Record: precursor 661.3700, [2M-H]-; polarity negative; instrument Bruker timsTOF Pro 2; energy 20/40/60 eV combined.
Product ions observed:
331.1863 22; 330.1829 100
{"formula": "C18H25N3O3", "smiles": "CCc1ccc(O)c(C(=O)N2CCC(N3CCCNC3=O)CC2)c1"}
